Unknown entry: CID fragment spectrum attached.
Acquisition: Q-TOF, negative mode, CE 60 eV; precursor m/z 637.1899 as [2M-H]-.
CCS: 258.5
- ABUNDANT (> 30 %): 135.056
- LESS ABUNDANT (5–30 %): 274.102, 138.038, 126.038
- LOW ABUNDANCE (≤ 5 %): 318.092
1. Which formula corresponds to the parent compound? C15H17N3O3S
2. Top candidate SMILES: CCc1cnc(CCNC(=O)c2ccc(C(=O)O)c(C)n2)s1
